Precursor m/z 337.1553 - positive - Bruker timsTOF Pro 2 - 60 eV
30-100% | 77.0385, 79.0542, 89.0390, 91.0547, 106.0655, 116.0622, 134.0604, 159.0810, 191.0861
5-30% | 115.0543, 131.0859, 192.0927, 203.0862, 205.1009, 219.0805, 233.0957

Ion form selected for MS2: [M+H]+. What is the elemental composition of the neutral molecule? C20H20N2O3. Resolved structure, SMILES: Cc1ccc2c(CC(=O)NCc3cccc(C(N)=O)c3)coc2c1C. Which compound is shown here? 3-{[2-(6,7-dimethyl-1-benzofuran-3-yl)acetamido]methyl}benzamide.
